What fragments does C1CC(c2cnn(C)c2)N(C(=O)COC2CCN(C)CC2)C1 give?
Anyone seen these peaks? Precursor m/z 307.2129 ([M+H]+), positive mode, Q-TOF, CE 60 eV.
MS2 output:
70.0658 48 C4H8N+
82.0658 11 C5H8N+
83.0734 10 C5H9N+
94.0653 7 C6H8N+
95.0616 10 C5H7N2+
96.0821 17 C6H10N+
98.0971 100 C6H12N+
135.0911 10 C8H11N2+
